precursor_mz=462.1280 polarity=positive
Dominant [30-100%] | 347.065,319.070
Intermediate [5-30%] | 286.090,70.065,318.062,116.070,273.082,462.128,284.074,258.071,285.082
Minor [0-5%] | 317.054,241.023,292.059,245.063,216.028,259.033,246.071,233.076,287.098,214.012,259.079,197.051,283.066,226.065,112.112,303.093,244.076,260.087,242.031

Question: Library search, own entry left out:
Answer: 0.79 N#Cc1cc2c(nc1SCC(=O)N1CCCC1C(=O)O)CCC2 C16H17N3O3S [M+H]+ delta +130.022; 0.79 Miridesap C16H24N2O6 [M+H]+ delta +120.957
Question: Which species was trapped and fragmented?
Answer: [M+H]+
Question: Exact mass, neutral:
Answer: 461.1209
Question: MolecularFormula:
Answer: C25H20FN3O3S
Question: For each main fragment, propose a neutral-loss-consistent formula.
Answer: 347.065 C20H12FN2OS+, 319.070 C19H12FN2S+, 70.065 C4H8N+
Question: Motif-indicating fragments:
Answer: 70.065 = pyrrolinium (proline/pyrrolidine immonium)
Question: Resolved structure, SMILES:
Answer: O=C(O)C1CCCN1C(=O)CSc1nc(-c2ccccc2)cc(-c2ccc(F)cc2)c1C#N
Question: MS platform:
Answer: Orbitrap ID-X, MSn scans merged into one pseudo-MS2
Question: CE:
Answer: NCE 20/30/40/60 merged
